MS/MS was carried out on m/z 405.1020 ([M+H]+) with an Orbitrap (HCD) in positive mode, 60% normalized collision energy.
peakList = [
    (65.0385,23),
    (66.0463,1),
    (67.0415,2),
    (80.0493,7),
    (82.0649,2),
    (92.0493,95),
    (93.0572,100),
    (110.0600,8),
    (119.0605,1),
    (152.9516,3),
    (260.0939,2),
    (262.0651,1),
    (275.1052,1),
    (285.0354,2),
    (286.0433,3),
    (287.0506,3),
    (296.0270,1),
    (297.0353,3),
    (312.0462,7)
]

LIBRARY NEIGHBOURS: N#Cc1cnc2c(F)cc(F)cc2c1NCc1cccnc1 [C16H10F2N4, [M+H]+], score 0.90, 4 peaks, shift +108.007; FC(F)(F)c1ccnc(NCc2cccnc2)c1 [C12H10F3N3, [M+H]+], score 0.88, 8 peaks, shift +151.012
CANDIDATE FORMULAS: C16H19F3N4OS2 (-1.3 ppm), C21H14ClFN6 (-1.3 ppm), C19H23Cl2FO4 (-2.5 ppm), C12H22ClFN4O6S (+3.6 ppm), C12H21N8O2PS2 (-4.8 ppm); 110 CHNOPSFCl formulas within 5 ppm
FORMULA: C21H14ClFN6
NAME: Tpl2 Kinase Inhibitor
SMILES: N#Cc1cnc2cnc(NCc3cccnc3)cc2c1Nc1ccc(F)c(Cl)c1
